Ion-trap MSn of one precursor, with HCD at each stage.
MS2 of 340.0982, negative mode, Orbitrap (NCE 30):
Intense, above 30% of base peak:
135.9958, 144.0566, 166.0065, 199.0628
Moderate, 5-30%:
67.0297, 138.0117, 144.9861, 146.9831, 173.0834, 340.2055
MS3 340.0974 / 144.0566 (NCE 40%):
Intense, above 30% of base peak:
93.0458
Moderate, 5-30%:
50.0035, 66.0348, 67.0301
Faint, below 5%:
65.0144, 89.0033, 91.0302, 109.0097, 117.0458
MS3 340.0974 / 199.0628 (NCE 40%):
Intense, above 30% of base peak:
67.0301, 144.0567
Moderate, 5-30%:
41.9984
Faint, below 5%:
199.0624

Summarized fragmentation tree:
C17H15ClN5O-, minus C9H9ClN2O gives C8H6N3-
C17H15ClN5O-, minus C7H8ClN gives C10H7N4O-
{"adduct": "[M-H]-", "formula": "C17H16ClN5O", "smiles": "O=C(NCc1cccc(Cl)c1)NCc1ccnc(-n2ccnc2)c1"}
